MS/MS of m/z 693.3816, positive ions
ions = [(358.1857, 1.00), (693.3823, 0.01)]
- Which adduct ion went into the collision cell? [2M+Na]+
- Formula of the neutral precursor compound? C16H25N5O3
- Which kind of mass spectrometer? Bruker timsTOF Pro 2
- CE: 20 eV
- CCS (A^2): 267.8
